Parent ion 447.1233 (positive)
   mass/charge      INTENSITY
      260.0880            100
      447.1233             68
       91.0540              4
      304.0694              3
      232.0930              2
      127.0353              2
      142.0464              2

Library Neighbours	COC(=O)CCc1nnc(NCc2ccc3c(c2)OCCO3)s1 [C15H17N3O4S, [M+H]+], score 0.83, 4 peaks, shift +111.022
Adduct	[M+H]+
Formula	C22H15F5N4O
Precursor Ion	C22H16F5N4O+
Smiles	O=C(NCc1ccc(F)cc1F)c1ccc(Cn2c(C(F)(F)F)nc3cccnc32)cc1
Name	N-[(2,4-DIFLUOROPHENYL)METHYL]-4-{[2-(TRIFLUOROMETHYL)-3H-IMIDAZO[4,5-B]PYRIDIN-3-YL]METHYL}BENZAMIDE
Instrument	Orbitrap ID-X
Collision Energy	NCE 20%
